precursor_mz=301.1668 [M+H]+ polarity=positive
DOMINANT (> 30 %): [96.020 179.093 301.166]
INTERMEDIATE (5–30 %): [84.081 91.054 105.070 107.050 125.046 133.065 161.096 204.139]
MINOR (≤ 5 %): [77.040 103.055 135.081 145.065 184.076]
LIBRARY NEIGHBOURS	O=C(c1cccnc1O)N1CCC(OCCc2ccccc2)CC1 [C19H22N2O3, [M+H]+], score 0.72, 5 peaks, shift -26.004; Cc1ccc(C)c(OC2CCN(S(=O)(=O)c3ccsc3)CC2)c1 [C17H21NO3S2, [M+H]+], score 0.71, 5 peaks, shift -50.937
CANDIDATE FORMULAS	C10H26Cl2N6 (-0.3 ppm), C8H22ClFN8O (+2.0 ppm), C16H20N4O2 (+3.0 ppm), C13H24ClF3N2 (+5.0 ppm); 25 CHNOPSFCl formulas within 10 ppm
FORMULA	C16H20N4O2
FRAGMENTS	179.093 C8H11N4O+, 96.020 C3H2N3O+, 84.081 C5H10N+
SMILES	CCOc1ccccc1C1CCN(C(=O)c2c[nH]nn2)CC1
INSTRUMENT	Bruker timsTOF Pro 2
COLLISION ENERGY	stepped 20/40/60 eV
CCS	174.3
